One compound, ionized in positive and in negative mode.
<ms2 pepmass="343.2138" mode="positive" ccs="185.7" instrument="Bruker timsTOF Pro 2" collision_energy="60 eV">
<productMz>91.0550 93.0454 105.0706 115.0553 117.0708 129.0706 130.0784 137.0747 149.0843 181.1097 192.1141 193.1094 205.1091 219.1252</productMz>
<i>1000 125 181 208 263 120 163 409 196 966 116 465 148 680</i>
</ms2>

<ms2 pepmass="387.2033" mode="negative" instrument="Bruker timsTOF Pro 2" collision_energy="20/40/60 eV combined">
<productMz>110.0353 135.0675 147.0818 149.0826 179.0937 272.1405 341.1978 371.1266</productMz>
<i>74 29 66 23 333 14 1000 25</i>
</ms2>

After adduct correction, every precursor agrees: 342.2065 from 343.2138 as [M+H]+, 342.2051 from 387.2033 as [M+HCOO]-.
FORMULA: C19H26N4O2
FRAGMENTS: from the [M+HCOO]- precursor, 341.1978 C19H25N4O2-; 179.0937 C8H11N4O-; 147.0818 C10H11O-
NAME: 2-benzyl-2-methyl-3-{[6-(morpholin-4-yl)pyrimidin-4-yl]amino}propan-1-ol
SMILES: CC(CO)(CNc1cc(N2CCOCC2)ncn1)Cc1ccccc1
